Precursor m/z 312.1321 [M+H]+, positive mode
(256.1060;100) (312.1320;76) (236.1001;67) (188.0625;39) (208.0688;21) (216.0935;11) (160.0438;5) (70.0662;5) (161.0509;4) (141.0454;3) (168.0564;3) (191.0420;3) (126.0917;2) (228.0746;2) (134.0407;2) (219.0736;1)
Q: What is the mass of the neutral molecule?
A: 311.1245
Q: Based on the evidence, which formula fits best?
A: C15H16F3N3O
Q: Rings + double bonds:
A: 8
Q: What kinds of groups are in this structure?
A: amide; aniline nitrogen; nitrile; benzene ring; pyrrolidine; trifluoromethyl
Q: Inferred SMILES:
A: CCC(=O)N1CCC(Nc2ccc(C(F)(F)F)c(C#N)c2)C1
Q: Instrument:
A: Bruker timsTOF Pro 2
Q: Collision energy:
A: 20/40/60 eV combined
Q: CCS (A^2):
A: 172.3
